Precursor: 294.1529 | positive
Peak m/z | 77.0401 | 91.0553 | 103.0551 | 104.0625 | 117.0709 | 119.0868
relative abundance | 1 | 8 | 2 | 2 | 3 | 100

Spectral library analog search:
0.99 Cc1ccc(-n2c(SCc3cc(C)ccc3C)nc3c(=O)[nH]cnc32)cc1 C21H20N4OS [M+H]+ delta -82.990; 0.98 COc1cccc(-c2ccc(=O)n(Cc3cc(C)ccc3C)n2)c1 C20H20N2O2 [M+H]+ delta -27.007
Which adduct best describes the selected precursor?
[M+H]+
Proposed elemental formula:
C16H23NO2S
Fragment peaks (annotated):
119.0868 C9H11+; 117.0709 C9H9+; 91.0553 C7H7+
SMILES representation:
Cc1ccc(C)c(CS(=O)CC(=O)NC2CCCC2)c1
Record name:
N-cyclopentyl-2-[(2,5-dimethylphenyl)methanesulfinyl]acetamide
Instrument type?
Bruker timsTOF Pro 2
CE:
40 eV
CCS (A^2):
248.1
